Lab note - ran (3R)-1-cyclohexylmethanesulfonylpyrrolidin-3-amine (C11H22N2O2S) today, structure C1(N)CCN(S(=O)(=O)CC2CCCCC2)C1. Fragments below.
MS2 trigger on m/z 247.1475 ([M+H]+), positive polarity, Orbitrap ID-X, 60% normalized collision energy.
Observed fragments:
m/z 55.054 Th / 100 C4H7+; 56.049 Th / 6 C3H6N+; 69.070 Th / 6 C5H9+; 70.065 Th / 18 C4H8N+; 87.091 Th / 3 C4H11N2+; 97.101 Th / 2 C7H13+.
